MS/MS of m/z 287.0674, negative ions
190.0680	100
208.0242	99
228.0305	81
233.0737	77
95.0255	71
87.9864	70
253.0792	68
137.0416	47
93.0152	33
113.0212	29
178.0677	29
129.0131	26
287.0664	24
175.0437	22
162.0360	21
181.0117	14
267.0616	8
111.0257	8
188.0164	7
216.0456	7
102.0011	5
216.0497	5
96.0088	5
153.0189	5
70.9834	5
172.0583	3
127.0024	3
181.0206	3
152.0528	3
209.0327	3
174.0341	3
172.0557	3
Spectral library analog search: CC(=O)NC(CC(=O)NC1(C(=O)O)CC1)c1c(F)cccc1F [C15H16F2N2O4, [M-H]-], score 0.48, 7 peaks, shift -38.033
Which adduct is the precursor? [M-H]-
What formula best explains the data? C12H14F2N2O2S
Annotate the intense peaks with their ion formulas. 228.0305 C10H8F2NOS-, 208.0242 C10H7FNOS-, 87.9864 C2H2NOS-
Please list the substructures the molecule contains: amide; thioether; benzene ring; aryl fluoride
Annotated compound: 2-[(carbamoylmethyl)sulfanyl]-N-[1-(2,4-difluorophenyl)ethyl]acetamide
Proposed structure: CC(NC(=O)CSCC(N)=O)c1ccc(F)cc1F
Which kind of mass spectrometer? Bruker timsTOF Pro 2
Collision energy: 20/40/60 eV combined
CCS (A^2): 162.6
